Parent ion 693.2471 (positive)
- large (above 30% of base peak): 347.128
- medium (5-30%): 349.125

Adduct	[2M+H]+
Formula	C17H19ClN4O2
Instrument	Bruker timsTOF Pro 2
Collision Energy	40 eV
Ccs	242.9
